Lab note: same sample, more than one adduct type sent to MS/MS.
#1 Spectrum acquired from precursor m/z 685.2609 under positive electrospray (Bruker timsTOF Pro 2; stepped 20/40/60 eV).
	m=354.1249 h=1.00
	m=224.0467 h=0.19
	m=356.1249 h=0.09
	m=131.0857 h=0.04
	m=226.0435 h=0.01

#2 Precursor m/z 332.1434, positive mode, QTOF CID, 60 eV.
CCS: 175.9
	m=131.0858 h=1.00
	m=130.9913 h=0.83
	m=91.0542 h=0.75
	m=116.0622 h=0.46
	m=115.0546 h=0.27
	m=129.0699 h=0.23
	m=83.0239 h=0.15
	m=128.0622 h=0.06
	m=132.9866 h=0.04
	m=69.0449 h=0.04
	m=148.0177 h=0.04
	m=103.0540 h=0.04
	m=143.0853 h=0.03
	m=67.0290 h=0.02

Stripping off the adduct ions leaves 331.1358 from 685.2609 as [2M+Na]+; 331.1361 from 332.1434 as [M+H]+.
State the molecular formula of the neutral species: C17H21N3O2S. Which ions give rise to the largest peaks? from the [M+H]+ precursor, 131.0858 C10H11+; 130.9913 C3H3N2O2S+; 116.0622 C9H8+; 115.0546 C9H7+; 91.0542 C7H7+. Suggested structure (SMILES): C1CCC1n1cc(S(=O)(=O)NC2CCc3cc(C)ccc32)cn1. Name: 1-cyclobutyl-N-(5-methyl-2,3-dihydro-1H-inden-1-yl)-1H-pyrazole-4-sulfonamide.
